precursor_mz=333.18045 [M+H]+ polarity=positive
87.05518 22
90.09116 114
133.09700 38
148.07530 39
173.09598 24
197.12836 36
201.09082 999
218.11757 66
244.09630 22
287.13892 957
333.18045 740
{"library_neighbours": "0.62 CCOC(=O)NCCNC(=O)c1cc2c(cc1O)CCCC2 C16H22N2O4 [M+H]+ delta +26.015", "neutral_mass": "332.1736", "formula": "C18H24N2O4", "groups": "urea; benzene ring", "smiles": "CCOCCN1C(=O)NC2c3cc(C)ccc3OC13CCCOC23", "instrument": "Orbitrap ID-X", "collision_energy": "20% (normalized)"}
